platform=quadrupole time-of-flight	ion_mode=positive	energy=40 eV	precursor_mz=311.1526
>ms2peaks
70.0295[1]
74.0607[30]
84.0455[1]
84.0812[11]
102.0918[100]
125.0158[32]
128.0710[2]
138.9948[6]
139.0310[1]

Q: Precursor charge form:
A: [M+H]+
Q: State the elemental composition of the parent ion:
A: C16H24ClN2O2+
Q: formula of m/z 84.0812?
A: C5H10N+
Q: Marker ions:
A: 125.0158 = chlorobenzyl
Q: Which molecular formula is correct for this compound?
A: C16H23ClN2O2
Q: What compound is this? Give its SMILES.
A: CC(C)(CNC(=O)N1CCCOCC1)c1ccccc1Cl
Q: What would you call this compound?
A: N-[2-(2-chlorophenyl)-2-methylpropyl]-1,4-oxazepane-4-carboxamide
